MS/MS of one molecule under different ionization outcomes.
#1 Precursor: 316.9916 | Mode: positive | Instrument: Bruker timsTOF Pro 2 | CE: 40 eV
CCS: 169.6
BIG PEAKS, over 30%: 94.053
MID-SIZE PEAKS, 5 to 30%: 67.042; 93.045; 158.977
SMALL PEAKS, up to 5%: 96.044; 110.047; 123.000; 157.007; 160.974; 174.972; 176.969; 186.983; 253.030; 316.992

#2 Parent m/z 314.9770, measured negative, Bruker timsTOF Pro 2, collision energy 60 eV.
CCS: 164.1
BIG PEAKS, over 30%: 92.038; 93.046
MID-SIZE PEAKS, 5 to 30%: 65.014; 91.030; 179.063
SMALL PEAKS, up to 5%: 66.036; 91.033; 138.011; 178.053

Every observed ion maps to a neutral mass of 315.9843 from 316.9916 as [M+H]+, 315.9843 from 314.9770 as [M-H]-.
Question: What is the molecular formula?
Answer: C12H10Cl2N2O2S
Question: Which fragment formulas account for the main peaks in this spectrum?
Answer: from the [M+H]+ precursor, 158.977 C7H5Cl2+; 157.007 C5H5N2O2S+; 94.053 C5H6N2+; 93.045 C5H5N2+
Question: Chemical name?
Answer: 2,4-dichloro-5-methyl-N-(pyridin-4-yl)benzene-1-sulfonamide
Question: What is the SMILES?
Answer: c1c(C)c(Cl)cc(Cl)c1S(=O)(=O)Nc1ccncc1
